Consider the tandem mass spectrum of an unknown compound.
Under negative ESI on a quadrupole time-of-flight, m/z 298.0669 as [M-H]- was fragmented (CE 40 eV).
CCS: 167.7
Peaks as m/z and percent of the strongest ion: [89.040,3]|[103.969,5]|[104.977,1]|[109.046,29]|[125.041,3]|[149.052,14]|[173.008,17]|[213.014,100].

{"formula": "C12H14FN3O3S", "groups": "sulfonamide, benzene ring, aryl fluoride", "smiles": "c1c(S(=O)(=O)Nc2nnc(C(C)C)o2)ccc(C)c1F"}
